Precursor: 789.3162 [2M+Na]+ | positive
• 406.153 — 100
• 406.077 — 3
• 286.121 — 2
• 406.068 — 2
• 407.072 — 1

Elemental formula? C16H25N5O4S. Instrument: Bruker timsTOF Pro 2. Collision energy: 40 eV. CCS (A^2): 268.6.
